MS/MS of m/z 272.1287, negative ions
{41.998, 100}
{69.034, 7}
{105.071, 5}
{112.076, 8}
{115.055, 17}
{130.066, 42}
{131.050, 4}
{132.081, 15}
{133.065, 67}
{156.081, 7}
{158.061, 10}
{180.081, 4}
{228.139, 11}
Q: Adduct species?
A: [M-H]-
Q: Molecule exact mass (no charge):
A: 273.1365
Q: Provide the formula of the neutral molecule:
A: C16H19NO3
Q: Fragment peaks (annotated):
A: 228.139 C15H18NO-; 158.061 C10H8NO-; 133.065 C9H9O-; 132.081 C9H10N-; 130.066 C9H8N-; 115.055 C9H7-; 112.076 C6H10NO-; 41.998 CNO-
Q: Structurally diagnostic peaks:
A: 41.998 = cyanate
Q: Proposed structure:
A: CCC1(C(=O)N2CCc3c(cccc3C(=O)O)C2)CC1
Q: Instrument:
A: Orbitrap ID-X
Q: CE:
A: 60% (normalized)
